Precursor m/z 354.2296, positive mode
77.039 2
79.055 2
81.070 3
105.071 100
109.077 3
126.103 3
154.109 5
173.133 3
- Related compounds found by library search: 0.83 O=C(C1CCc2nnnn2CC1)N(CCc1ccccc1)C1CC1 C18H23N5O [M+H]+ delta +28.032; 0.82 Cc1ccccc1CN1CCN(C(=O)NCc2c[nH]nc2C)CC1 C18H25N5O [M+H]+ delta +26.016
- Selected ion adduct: [M+H]+
- Formulas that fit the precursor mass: C20H27N5O (+2.2 ppm), C20H35NS2 (+3.5 ppm), C17H37ClNO2P (-7.7 ppm); 22 CHNOPSFCl formulas within 10 ppm
- What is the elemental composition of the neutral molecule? C20H27N5O
- Calculated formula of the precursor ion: C20H28N5O+
- Any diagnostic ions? 77.039 = phenyl
- Unsaturation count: 10
- Output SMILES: Cc1ccccc1C(C(=O)N1CCC(c2nn[nH]n2)CC1)C1CCCC1
- Instrument: Bruker timsTOF Pro 2
- Collision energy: 40 eV
- Collision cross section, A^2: 188.1
